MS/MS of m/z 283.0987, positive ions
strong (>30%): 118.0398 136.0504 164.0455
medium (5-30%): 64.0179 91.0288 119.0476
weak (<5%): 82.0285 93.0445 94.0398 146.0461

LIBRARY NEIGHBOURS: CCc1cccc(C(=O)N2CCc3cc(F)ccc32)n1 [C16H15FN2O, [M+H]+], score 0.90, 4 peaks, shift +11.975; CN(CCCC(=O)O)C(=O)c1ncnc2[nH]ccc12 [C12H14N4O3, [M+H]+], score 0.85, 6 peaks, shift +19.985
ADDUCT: [M+H]+
NEUTRAL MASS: 282.0917
FORMULA: C15H11FN4O
SMILES: O=C(c1ccnc2nc[nH]c12)N1CCc2ccc(F)cc21
INSTRUMENT: Orbitrap ID-X
COLLISION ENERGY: 60% (normalized)
